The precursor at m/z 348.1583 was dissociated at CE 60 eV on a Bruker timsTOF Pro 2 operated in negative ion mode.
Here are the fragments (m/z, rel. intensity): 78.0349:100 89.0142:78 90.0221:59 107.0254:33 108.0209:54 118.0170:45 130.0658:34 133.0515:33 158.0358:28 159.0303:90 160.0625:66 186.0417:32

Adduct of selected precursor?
[M-H]-
Exact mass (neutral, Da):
349.1651
For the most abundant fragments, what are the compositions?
186.0417 C8H4N5O-, 160.0625 C7H6N5-, 130.0658 C9H8N-, 90.0221 C5H2N2-, 89.0142 C5HN2-, 78.0349 C5H4N-
Q: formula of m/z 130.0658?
C9H8N-
Formula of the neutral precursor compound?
C18H19N7O
Ring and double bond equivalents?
13
Putative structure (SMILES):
O=C(Nc1ccc(-n2nccn2)nc1)N1CCC(c2cccnc2)CC1
